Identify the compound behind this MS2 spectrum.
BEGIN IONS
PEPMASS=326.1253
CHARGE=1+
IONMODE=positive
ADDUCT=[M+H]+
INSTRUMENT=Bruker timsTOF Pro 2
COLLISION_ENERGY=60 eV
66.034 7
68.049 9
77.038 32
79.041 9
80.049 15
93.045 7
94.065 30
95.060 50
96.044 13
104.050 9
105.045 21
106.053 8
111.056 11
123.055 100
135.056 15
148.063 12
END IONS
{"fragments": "123.055 C6H7N2O+; 95.060 C5H7N2+; 77.038 C6H5+", "formula": "C16H15N5O3", "groups": "amide; benzene ring", "smiles": "Cc1ccc(=O)n(Cc2nc(CC(=O)Nc3ccccc3)no2)n1"}
